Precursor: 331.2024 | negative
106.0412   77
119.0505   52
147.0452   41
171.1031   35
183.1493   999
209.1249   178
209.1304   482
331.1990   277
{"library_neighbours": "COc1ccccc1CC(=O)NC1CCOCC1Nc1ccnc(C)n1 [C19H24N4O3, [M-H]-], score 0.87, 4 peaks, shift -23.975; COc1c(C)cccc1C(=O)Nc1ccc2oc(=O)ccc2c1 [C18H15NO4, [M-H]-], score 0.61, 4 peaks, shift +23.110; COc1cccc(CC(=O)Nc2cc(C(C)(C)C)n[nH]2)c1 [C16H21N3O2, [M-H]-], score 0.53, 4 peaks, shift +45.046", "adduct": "[M-H]-", "candidate_formulas": "C19H28N2O3 (-1.0 ppm), C14H28F4N2O2 (+3.0 ppm), C18H33ClO3 (-6.5 ppm), C15H32N4S2 (+8.5 ppm), C19H28F4 (-9.1 ppm); 18 CHNOPSFCl formulas within 10 ppm", "formula": "C19H28N2O3", "fragments": "209.1304 C11H17N2O2-; 183.1493 C10H19N2O-; 147.0452 C9H7O2-; 119.0505 C8H7O-; 106.0412 C7H6O-", "groups": "amide; methoxy; benzene ring", "smiles": "CCCNC(=O)C1(NC(=O)Cc2ccccc2OC)CCCCC1", "instrument": "Bruker timsTOF Pro 2", "collision_energy": "20 eV", "ccs": "180.5"}
